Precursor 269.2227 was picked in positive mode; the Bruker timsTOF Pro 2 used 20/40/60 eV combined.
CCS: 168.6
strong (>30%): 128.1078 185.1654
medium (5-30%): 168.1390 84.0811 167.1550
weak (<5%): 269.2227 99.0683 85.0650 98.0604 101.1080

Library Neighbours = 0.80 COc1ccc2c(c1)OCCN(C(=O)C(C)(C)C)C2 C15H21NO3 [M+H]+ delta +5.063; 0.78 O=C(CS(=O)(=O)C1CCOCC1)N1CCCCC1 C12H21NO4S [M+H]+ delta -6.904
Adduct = [M+H]+
Candidate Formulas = C15H28N2O2 (+1.3 ppm), C8H25FN8O (+7.0 ppm)
Formula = C15H28N2O2
Precursor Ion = C15H29N2O2+
Fragments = 185.1654 C10H21N2O+; 168.1390 C10H18NO+; 167.1550 C10H19N2+; 128.1078 C7H14NO+; 84.0811 C5H10N+
Groups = amide
Smiles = CCC(C)C(=O)NCCN(C(=O)C(C)CC)C1CC1
